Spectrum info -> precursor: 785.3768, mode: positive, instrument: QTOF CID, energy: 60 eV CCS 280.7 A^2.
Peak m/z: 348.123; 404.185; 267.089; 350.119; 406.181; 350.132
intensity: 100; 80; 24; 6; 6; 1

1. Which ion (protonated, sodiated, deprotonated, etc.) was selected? [2M+Na]+
2. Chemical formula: C16H27N7O2S
3. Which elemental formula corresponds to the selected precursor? C32H54N14NaO4S2+
4. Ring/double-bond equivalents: 7
